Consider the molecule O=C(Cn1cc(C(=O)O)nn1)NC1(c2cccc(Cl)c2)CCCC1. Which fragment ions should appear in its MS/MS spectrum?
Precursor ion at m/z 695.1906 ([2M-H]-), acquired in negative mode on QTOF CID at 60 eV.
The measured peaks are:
(97.0405, 1000)
(150.0119, 891)
(164.0253, 580)
(207.0330, 653)
(249.0785, 813)
(277.0733, 25)
